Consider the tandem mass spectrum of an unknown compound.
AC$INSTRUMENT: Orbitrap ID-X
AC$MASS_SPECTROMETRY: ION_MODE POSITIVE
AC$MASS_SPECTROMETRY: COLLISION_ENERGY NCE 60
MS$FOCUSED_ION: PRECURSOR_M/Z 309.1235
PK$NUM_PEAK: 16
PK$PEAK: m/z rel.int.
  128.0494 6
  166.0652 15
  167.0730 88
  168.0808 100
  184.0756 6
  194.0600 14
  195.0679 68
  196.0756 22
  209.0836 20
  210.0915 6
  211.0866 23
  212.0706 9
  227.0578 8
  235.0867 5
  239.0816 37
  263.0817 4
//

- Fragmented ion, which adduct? [M+H]+
- Best-fit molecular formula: C18H16N2O3
- Resolved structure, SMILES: O=C(NC1CCOC1)c1cc(-c2ccco2)nc2ccccc12
